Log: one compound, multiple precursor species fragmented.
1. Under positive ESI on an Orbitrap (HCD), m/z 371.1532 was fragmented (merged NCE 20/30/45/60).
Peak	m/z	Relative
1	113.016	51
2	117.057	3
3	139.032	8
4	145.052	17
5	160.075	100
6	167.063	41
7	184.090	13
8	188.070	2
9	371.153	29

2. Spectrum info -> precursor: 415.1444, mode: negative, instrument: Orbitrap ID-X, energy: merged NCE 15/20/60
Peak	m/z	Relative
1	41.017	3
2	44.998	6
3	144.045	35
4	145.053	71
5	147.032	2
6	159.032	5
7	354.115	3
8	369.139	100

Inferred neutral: 370.1459 from 371.1532 as [M+H]+; 370.1462 from 415.1444 as [M+HCOO]-
1. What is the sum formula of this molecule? C19H22N4O2S
2. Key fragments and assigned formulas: from the [M+H]+ precursor, 184.090 C8H14N3S+, 167.063 C8H11N2S+, 160.075 C10H10NO+, 139.032 C6H7N2S+, 113.016 C4H5N2S+
3. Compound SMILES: COc1ccc2[nH]cc(CC(=O)NC3CCN(c4nccs4)CC3)c2c1
